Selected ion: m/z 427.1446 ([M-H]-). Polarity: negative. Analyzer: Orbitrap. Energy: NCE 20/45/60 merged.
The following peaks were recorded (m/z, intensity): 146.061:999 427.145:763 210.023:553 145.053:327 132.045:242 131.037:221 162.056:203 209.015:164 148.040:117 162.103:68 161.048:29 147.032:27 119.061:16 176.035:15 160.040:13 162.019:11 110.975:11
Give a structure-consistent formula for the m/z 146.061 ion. C9H8NO-
Loss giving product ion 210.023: C12H15N3O
Molecular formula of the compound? C21H24N4O4S
Number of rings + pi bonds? 12
Putative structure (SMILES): CN1C(=O)Cc2cc(S(=O)(=O)CCC(=O)N3CCN(c4ccccn4)CC3)ccc21
Compound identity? 1-METHYL-5-{3-OXO-3-[4-(PYRIDIN-2-YL)PIPERAZIN-1-YL]PROPANESULFONYL}-2,3-DIHYDRO-1H-INDOL-2-ONE
